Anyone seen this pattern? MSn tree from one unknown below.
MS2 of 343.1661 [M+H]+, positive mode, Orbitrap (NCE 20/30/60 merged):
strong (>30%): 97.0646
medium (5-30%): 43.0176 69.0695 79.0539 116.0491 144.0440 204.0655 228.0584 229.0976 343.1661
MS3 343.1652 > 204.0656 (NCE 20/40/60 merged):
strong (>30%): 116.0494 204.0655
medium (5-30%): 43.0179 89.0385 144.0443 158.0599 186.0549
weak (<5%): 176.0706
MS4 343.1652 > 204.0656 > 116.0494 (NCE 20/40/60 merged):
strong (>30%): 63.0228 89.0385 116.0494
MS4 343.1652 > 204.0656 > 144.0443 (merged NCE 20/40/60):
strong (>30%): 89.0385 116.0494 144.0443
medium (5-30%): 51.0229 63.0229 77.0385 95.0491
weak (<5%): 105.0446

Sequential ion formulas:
C19H23N2O4+ -(C8H13NO)-> C11H10NO3+ -(C3H4O3)-> C8H6N+
C19H23N2O4+ -(C8H13NO)-> C11H10NO3+ -(C2H4O2)-> C9H6NO+
{"formula": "C19H22N2O4", "smiles": "Cc1oc(-c2ccccc2)nc1C(=O)N1CCOC2(CCCOC2)C1"}
